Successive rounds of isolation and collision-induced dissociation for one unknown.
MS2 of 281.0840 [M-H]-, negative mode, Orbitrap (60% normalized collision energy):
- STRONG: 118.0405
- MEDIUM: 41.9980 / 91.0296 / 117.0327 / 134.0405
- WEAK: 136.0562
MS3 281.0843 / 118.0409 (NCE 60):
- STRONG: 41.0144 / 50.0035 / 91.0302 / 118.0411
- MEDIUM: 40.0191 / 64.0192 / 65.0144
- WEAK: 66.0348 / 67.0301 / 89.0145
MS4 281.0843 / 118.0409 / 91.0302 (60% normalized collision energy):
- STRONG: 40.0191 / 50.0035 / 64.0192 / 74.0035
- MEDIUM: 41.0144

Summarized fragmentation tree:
C15H10FN4O-, minus C9H6FNO gives C6H4N3-, minus CHN gives C5H3N2-
MolecularFormula: C15H11FN4O
Give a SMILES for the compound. O=C(c1ccnc2nc[nH]c12)N1CCc2ccc(F)cc21
